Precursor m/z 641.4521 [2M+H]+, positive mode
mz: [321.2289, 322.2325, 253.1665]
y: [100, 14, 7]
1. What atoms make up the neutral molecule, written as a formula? C17H28N4O2
2. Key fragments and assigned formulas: 321.2289 C17H29N4O2+; 253.1665 C12H21N4O2+
3. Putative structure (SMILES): CC(C1CC1)n1cc(NC(=O)N2CC(C)(C)OC(C)(C)C2)cn1
4. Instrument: Bruker timsTOF Pro 2
5. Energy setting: 20 eV
6. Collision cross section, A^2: 269.9
